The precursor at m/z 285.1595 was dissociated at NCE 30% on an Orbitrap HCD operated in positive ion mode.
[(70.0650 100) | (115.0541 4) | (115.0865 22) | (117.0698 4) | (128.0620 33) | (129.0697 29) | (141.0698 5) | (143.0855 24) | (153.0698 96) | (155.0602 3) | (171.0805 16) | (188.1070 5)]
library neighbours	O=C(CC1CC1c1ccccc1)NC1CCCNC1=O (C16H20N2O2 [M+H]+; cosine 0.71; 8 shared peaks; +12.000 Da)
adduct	[M+H]+
neutral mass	284.1525
candidate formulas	C17H20N2O2 (-0.9 ppm), C9H24N4O4S (+1.4 ppm), C9H22ClFN6O (-1.9 ppm); 13 CHNOPSFCl formulas within 5 ppm
formula	C17H20N2O2
fragments	153.0698 C12H9+, 128.0620 C10H8+, 70.0650 C4H8N+
smiles	C(C#C)OC1Cc2ccccc2C1NC(=O)C1CCCN1
